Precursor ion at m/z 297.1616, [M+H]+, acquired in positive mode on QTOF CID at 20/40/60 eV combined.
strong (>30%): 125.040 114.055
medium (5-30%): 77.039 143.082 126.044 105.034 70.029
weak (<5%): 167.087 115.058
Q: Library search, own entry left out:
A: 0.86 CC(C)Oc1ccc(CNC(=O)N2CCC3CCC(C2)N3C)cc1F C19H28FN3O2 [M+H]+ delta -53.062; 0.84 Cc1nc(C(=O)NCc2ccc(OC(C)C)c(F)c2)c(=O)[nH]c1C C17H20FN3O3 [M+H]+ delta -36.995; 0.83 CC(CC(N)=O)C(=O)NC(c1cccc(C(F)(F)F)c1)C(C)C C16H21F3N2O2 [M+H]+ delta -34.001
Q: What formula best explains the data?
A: C15H21FN2O3
Q: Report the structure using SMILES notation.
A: CC(C)Oc1ccc(CNC(=O)N2CCOCC2)cc1F
